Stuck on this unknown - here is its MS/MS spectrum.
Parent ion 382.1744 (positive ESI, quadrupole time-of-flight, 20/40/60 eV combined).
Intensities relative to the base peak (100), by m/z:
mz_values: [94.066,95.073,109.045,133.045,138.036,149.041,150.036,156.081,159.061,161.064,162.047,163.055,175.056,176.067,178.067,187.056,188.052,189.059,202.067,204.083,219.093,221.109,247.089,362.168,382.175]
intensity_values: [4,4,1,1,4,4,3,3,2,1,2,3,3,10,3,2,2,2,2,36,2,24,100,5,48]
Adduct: [M+H]+
Formula: C19H22F3N3O2
Smiles: C1CC(CNC(=O)N2CCC(c3noc4cc(F)ccc34)CC2)C(F)(F)C1
Name: N-[(2,2-difluorocyclopentyl)methyl]-4-(6-fluoro-1,2-benzoxazol-3-yl)piperidine-1-carboxamide
